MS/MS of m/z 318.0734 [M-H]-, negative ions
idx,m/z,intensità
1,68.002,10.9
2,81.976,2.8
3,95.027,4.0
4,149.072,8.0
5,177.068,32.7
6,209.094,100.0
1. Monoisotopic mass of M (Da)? 319.0802
2. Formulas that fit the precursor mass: C12H15F2N3O3S (+1.4 ppm), C15H17N3OS2 (-2.0 ppm), C17H12F3NO2 (-4.2 ppm); 69 CHNOPSFCl formulas within 10 ppm
3. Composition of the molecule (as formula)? C12H15F2N3O3S
4. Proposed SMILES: COC(=O)C1CCCC(C(=O)Nc2nnc(C(F)F)s2)C1
5. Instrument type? Bruker timsTOF Pro 2
6. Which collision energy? 60 eV
7. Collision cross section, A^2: 174.0
